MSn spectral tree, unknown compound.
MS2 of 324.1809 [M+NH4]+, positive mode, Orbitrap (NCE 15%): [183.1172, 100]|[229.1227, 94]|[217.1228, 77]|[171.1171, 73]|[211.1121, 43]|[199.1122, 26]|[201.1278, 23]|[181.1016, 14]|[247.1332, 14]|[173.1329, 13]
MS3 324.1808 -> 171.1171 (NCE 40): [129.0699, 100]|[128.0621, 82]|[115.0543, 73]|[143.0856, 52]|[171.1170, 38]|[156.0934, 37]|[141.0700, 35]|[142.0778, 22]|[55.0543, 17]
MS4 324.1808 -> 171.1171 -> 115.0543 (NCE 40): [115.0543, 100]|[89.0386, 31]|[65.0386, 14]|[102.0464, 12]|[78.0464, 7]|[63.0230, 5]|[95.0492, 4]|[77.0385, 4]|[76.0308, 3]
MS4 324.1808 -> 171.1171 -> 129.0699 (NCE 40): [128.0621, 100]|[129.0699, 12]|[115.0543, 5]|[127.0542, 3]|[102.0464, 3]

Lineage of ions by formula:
C17H26NO5+ -(C4H11NO5)-> C13H15+ -(C4H8)-> C9H7+
C17H26NO5+ -(C4H11NO5)-> C13H15+ -(C3H6)-> C10H9+
- Which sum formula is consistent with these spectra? C17H22O5
- Assigned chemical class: Lipids and lipid-like molecules > Prenol lipids > Terpene lactones
- NP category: Terpenoids > Sesquiterpenoids
- In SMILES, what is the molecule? O(CC1=CC2OC(=O)C(=C)C2CCC(CO)=CCC1)C(C)=O
- Give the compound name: Perymeniolide
